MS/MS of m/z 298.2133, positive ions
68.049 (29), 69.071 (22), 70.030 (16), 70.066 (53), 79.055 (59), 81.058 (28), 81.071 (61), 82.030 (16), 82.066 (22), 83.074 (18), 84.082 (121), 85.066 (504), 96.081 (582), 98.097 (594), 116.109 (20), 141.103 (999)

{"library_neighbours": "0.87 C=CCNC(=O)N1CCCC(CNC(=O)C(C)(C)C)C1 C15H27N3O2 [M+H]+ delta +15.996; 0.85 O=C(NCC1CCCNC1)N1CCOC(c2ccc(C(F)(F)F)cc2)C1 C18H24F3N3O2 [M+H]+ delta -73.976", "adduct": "[M+H]+", "neutral_mass": "297.2052", "formula": "C15H27N3O3", "precursor_ion": "C15H28N3O3+", "fragments": "141.103 C7H13N2O+, 98.097 C6H12N+, 96.081 C6H10N+, 85.066 C5H9O+, 84.082 C5H10N+", "diagnostic_ions": "84.082 = tetrahydropyridinium (piperidine type)", "smiles": "COC1CC(N(C)C(=O)NCC2CCCN(C(C)=O)C2)C1", "instrument": "Bruker timsTOF Pro 2", "collision_energy": "60 eV", "ccs": "171.4"}
